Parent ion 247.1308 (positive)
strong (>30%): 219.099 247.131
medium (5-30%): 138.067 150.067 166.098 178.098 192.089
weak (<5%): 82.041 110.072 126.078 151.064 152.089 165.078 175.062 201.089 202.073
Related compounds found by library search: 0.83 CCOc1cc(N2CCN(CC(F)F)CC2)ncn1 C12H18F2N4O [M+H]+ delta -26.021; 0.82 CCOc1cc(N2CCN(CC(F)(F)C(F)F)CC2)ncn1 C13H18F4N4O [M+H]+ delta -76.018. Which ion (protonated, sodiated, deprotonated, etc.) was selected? [M+H]+. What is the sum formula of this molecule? C11H14N6O. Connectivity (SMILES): CCOc1cc(N2CCn3cnnc3C2)ncn1. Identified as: 4-ethoxy-6-{5H,6H,7H,8H-[1,2,4]triazolo[4,3-a]pyrazin-7-yl}pyrimidine. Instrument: Bruker timsTOF Pro 2. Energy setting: 20 eV. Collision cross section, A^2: 161.0.
